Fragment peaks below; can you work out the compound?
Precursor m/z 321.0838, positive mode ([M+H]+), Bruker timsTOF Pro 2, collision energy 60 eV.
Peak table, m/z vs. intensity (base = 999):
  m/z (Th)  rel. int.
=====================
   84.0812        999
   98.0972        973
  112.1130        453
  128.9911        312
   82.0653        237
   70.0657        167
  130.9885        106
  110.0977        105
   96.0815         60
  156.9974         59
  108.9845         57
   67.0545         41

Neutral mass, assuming [M+H]+: 321.0838 - 1.0073 = 320.0765 Da.
Elemental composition C13H18ClFN2O2S (+1.2 ppm, RDBE 5), picked from 79 formulas within 10 ppm.
Fragments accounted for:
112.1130 C7H14N+, loss of C6H5ClFNO2S
110.0977 C7H12N+, loss of C6H7ClFNO2S
108.9845 C6H2Cl+, loss of C7H17FN2O2S
98.0972 C6H12N+, loss of C7H7ClFNO2S
96.0815 C6H10N+, loss of C7H9ClFNO2S
84.0812 C5H10N+, loss of C8H9ClFNO2S
82.0653 C5H8N+, loss of C8H11ClFNO2S
70.0657 C4H8N+, loss of C9H11ClFNO2S; pyrrolinium (proline/pyrrolidine immonium)
67.0545 C5H7+, loss of C8H12ClFN2O2S
Bond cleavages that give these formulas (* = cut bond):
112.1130 *CC1CCCN1CC
110.0977 *CC1CCCN1CC
108.9845 *c1ccc(Cl)c(*)c1
98.0972 *C1CCCN1CC
Correct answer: CCN1CCCC1CNS(=O)(=O)c1cc(F)ccc1Cl with formula C13H18ClFN2O2S
